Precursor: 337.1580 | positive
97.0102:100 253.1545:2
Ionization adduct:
[M+H]+
Empirical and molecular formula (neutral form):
C17H24N2O3S
Main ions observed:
97.0102 C5H5S+
Loss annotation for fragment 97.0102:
C12H20N2O3
Enter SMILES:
CC1CCCCC1NC(=O)C1COCC(=O)N1Cc1cccs1
MS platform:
Orbitrap ID-X
Collision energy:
NCE 20
